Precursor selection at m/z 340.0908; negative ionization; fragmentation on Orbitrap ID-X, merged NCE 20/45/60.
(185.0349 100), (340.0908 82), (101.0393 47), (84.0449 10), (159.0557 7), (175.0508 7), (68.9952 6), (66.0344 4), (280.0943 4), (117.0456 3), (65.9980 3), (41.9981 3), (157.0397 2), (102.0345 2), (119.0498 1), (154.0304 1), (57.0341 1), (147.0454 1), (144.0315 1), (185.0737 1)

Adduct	[M-H]-
Candidate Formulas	C15H14F3N3O3 (-1.9 ppm), C8H20ClN9S2 (+2.7 ppm), C9H20Cl2F3N5O (-4.8 ppm); 42 CHNOPSFCl formulas within 5 ppm
Formula	C15H14F3N3O3
Fragments	185.0349 C10H5N2O2-; 159.0557 C9H7N2O-; 117.0456 C7H5N2-; 84.0449 C4H6NO-; 68.9952 CF3-; 66.0344 C4H4N-
Smiles	c1cccc2c(=O)[nH]nc(CC(=O)N3CCOC(C(F)(F)F)C3)c12
